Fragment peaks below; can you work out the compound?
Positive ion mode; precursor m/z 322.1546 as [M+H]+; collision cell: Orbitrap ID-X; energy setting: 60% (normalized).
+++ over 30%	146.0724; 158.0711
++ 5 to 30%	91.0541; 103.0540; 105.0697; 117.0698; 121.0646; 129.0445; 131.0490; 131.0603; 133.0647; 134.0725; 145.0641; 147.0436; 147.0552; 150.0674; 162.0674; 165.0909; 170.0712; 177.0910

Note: [M+H]+ assumed; M = 322.1546 - 1.0073 = 321.1473 Da.
Of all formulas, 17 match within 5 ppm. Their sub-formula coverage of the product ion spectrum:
C19H19N3O2 -1.3 ppm, 98%
C10H21FN7O2P -1.6 ppm, 60%
C12H16FN9O +3.5 ppm, 75%
C16H20FN3O3 -4.8 ppm, 100%
Coverage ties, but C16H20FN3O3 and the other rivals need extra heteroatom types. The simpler C19H19N3O2 is right (-1.3 ppm; RDBE 12).
Candidate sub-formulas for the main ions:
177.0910 C11H13O2+, loss of C8H7N3
165.0909 C10H13O2+, loss of C9H7N3
162.0674 C10H10O2+, loss of C9H10N3
158.0711 C9H8N3+, loss of C10H12O2
150.0674 C9H10O2+, loss of C10H10N3
131.0603 C8H7N2+, loss of C11H13NO2
121.0646 C8H9O+, loss of C11H11N3O; methoxybenzyl
Likely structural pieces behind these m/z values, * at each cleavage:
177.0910 *CCc1cc(OC)c(OC)cc1C*
131.0603 *c1cnc2ccccc2n1
The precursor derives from 2-(6,7-dimethoxy-1,2,3,4-tetrahydroisoquinolin-2-yl)quinoxaline (C19H19N3O2), SMILES COc1cc2c(cc1OC)CN(c1cnc3ccccc3n1)CC2.
